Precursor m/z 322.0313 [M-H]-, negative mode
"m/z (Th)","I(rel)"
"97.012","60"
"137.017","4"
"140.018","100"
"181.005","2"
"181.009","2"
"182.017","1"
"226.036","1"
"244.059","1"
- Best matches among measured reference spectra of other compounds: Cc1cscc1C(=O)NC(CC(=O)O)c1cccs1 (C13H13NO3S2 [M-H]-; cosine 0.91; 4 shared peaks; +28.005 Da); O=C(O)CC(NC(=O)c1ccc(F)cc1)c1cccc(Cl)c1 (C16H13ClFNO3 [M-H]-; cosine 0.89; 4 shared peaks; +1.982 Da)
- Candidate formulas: C15H14ClNO3S (+0.9 ppm), C8H20Cl2N3O2PS (-1.6 ppm), C9H14Cl2F3N3O2 (-9.1 ppm); 89 CHNOPSFCl formulas within 10 ppm
- Anyone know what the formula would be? C15H14ClNO3S
- Which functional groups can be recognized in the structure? carboxylic acid, amide, benzene ring, thiophene, aryl chloride
- So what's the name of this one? 3-(3-chlorophenyl)-3-[(4-methylthiophen-3-yl)formamido]propanoic acid
- Proposed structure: Cc1cscc1C(=O)NC(CC(=O)O)c1cccc(Cl)c1
- MS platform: Bruker timsTOF Pro 2
- CE: 40 eV
- Collision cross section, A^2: 177.6
